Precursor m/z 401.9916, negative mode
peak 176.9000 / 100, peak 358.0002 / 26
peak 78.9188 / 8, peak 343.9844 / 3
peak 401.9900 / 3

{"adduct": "[M-H]-", "formula": "C17H14BrN3O2S", "precursor_ion": "C17H13BrN3O2S-", "fragments": "358.0002 C16H13BrN3S-, 176.9000 C2BrN3S-, 78.9188 Br-", "neutral_losses": "CO2 (carbon dioxide) to 358.0002", "class": "Organoheterocyclic compounds > Azoles > Triazoles", "name": "Lesinurad", "smiles": "O=C(O)CSc1nnc(Br)n1-c1ccc(C2CC2)c2ccccc12", "instrument": "Orbitrap ID-X", "collision_energy": "NCE 15%"}
